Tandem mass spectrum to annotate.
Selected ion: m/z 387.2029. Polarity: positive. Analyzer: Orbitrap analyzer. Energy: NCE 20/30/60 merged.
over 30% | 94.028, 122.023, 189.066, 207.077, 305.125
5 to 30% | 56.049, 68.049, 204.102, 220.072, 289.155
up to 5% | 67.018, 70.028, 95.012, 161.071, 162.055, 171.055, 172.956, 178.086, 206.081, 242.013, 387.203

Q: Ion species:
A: [M+H]+
Q: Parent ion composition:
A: C20H27N4O4+
Q: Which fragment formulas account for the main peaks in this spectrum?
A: 305.125 C14H17N4O4+, 207.077 C10H11N2O3+, 204.102 C12H14NO2+, 189.066 C10H9N2O2+, 122.023 C6H4NO2+, 94.028 C5H4NO+, 68.049 C4H6N+, 56.049 C3H6N+
Q: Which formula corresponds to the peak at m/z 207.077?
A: C10H11N2O3+
Q: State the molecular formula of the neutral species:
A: C20H26N4O4
Q: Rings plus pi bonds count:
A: 10
Q: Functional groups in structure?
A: amide; alcohol; pyridine; pyrrolidine
Q: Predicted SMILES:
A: CCc1nnc(C2CC(O)CN2C(=O)c2ccnc(OC3CCCCC3)c2)o1
